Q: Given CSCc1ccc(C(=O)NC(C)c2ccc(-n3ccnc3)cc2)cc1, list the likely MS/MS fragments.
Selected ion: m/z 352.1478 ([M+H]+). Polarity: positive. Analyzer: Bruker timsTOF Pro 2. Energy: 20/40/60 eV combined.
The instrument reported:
m/z 144.072 ... 7; 145.077 ... 7; 171.093 ... 30; 172.089 ... 46; 186.103 ... 36; 304.144 ... 5; 305.153 ... 79; 352.149 ... 100
